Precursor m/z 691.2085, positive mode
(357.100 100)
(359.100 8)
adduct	[2M+Na]+
formula	C15H18N4O3S
instrument	Bruker timsTOF Pro 2
collision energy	20/40/60 eV combined
ccs	258.1
